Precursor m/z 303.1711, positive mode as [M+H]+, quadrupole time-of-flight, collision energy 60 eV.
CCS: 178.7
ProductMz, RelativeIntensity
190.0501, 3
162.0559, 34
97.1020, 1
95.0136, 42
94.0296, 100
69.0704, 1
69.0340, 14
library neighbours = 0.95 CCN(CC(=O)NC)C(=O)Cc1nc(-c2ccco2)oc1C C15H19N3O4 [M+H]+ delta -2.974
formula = C17H22N2O3
fragments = 162.0559 C9H8NO2+, 94.0296 C5H4NO+, 69.0340 C4H5O+
smiles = Cc1oc(-c2ccco2)nc1CC(=O)NC1CCC(C)CC1
